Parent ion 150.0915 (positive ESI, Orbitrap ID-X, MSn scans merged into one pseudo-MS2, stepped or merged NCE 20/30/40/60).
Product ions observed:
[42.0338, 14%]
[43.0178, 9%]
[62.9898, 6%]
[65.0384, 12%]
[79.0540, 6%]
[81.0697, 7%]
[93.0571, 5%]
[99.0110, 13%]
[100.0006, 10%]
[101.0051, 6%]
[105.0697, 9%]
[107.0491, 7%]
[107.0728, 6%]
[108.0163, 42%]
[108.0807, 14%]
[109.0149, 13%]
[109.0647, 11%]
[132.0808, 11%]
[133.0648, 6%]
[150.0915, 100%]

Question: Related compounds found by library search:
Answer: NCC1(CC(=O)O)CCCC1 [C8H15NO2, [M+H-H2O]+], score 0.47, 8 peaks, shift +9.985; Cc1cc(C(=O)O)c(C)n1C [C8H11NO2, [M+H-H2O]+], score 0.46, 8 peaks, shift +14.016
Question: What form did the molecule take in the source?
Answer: [M+H-H2O]+
Question: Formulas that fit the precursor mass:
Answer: C9H13NO2 (+1.0 ppm)
Question: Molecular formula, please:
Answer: C9H13NO2
Question: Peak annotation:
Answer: 108.0807 C7H10N+, 65.0384 C5H5+, 42.0338 C2H4N+
Question: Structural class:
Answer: Hydropyridines
Question: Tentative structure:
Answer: C1(C)=C(C(C)=O)C(=O)CC(C)N1
